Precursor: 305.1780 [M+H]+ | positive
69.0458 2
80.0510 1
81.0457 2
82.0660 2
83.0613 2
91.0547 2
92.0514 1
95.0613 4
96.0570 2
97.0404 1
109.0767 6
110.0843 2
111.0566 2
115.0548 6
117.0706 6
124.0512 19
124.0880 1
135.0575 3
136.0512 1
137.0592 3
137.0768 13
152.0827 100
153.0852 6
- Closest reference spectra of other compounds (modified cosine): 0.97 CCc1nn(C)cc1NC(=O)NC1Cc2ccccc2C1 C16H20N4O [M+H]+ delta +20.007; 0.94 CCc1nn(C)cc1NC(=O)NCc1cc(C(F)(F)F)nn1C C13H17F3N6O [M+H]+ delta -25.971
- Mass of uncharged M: 304.1699
- Possible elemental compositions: C16H21FN4O (+2.6 ppm), C10H23F3N4O3 (-4.9 ppm), C19H20N4 (+6.3 ppm), C11H21F5N4 (+6.9 ppm), C13H25FN4OS (-8.5 ppm); 17 CHNOPSFCl formulas within 10 ppm
- What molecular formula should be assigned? C16H21FN4O
- Which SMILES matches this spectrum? CCc1nn(C)cc1NC(=O)NC(C)c1ccc(C)c(F)c1
- Which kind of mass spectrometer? Bruker timsTOF Pro 2
- CE: 40 eV
- CCS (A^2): 173.6
